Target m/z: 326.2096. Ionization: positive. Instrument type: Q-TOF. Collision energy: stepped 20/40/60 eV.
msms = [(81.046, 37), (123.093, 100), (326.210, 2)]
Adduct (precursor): [M+H]+. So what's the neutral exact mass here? 325.2015. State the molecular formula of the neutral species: C17H23N7. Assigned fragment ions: 123.093 C7H11N2+; 81.046 C4H5N2+. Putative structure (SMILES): CCCn1cc(CN2CCCN(c3nccnc3C#N)CC2)cn1.
